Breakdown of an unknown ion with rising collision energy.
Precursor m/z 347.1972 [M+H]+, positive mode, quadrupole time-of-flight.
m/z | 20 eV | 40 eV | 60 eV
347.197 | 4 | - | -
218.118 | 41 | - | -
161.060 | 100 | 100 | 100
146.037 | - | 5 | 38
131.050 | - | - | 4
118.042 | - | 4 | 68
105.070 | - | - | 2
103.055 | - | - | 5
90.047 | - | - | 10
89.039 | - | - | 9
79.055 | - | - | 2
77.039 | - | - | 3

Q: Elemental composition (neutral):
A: C19H26N2O4
Q: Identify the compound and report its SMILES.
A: COc1cccc2cc(CNC(C)(C)C(=O)N3CCC(O)CC3)oc12
